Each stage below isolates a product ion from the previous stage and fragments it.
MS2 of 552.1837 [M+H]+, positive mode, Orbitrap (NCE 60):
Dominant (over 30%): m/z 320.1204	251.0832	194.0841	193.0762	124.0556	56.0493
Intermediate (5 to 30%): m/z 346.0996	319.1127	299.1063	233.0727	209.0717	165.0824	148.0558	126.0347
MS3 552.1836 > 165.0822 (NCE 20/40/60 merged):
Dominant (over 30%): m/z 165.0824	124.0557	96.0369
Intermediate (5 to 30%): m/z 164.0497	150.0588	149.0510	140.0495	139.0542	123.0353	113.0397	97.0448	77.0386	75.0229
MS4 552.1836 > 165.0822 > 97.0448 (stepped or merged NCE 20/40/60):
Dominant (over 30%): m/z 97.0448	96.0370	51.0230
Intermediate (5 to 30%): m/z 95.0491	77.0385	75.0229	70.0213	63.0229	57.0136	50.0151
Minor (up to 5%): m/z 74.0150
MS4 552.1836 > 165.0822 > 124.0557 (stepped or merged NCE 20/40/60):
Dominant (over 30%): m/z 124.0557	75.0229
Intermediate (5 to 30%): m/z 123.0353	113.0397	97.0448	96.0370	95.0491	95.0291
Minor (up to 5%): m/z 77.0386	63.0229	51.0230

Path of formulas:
C31H24F2N5O3+ -(C22H14FN3O3)-> C9H10FN2+ -(C3H4N2)-> C6H6F+
C31H24F2N5O3+ -(C22H14FN3O3)-> C9H10FN2+ -(C2H3N)-> C7H7FN+
Formula: C31H23F2N5O3
Class: Anilides
Smiles: Cc1c(C(=O)Nc2ccc(Oc3ccnc4[nH]cc(-c5ccccc5)c34)c(F)c2)c(=O)n(-c2ccc(F)cc2)n1C
